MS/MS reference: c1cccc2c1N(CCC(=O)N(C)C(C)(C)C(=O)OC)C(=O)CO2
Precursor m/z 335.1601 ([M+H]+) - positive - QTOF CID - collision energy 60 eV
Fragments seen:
minor (up to 5%) | 126.092 [C7H12NO+]
moderate (5 to 30%) | 72.081 [C4H10N+],77.039 [C6H5+],79.055 [C6H7+],106.065 [C7H8N+],150.055 [C8H8NO2+]
major (over 30%) | 107.050 [C7H7O+],134.061 [C8H8NO+]
